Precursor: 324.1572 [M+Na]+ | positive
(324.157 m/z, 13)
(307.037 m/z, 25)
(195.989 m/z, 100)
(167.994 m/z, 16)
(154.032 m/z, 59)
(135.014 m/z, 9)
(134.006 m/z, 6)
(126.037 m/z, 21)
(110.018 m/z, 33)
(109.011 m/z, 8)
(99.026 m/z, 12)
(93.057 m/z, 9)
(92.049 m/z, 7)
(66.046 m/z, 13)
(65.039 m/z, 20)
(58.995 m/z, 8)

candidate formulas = C9H25FN5O3P (+0.2 ppm), C10H25ClFN5O2 (-0.3 ppm), C18H23NO3 (+0.6 ppm), C12H24N5O2P (+4.0 ppm); 11 CHNOPSFCl formulas within 5 ppm
formula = C18H23NO3
smiles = CCCCN(CCCC)C(=O)c1cc2ccccc2c(=O)o1
instrument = Orbitrap ID-X, MSn scans merged into one pseudo-MS2
collision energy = merged NCE 20/30/40/60
